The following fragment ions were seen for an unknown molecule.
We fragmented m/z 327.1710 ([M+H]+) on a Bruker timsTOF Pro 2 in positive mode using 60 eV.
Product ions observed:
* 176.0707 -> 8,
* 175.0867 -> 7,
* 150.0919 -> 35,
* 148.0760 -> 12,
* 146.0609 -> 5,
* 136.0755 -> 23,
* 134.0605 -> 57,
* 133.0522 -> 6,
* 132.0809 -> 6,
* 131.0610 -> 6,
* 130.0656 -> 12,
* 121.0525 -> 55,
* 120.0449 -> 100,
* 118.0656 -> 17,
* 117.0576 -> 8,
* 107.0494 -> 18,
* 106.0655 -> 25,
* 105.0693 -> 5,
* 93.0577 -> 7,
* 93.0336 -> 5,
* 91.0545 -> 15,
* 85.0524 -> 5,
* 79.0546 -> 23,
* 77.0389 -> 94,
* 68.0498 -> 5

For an [M+H]+ ion, the uncharged species has mass 327.1710 - 1.0073 = 326.1637 Da.
Candidates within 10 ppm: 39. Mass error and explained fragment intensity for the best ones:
C12H22N8OS 0.0 ppm, 100%
C16H23FN2O4 -1.4 ppm, 100%
C19H22N2O3 +2.1 ppm, 100%
Fragment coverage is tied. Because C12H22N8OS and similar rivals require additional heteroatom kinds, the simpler C19H22N2O3 is chosen (+2.1 ppm; RDBE 10).
Annotated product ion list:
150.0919 C9H12NO+, loss of C10H11NO2
134.0605 C8H8NO+, loss of C11H15NO2
121.0525 C7H7NO+, loss of C12H16NO2
120.0449 C7H6NO+, loss of C12H17NO2
77.0389 C6H5+, loss of C13H18N2O3; phenyl
So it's COc1ccccc1N1CCN(C(=O)COc2ccccc2)CC1, which fits C19H22N2O3.
